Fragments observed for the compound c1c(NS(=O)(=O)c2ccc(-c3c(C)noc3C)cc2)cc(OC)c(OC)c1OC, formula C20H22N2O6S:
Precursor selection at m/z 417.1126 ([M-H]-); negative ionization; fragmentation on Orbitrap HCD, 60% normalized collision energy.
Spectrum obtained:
65.998 100
67.006 17
157.052 15
171.068 22
172.076 67 <C11H10NO->
179.001 18
236.037 42 <C11H10NO3S->
237.066 14
252.089 17
266.045 24
359.070 14 <C17H15N2O5S->
387.064 58 <C18H15N2O6S->
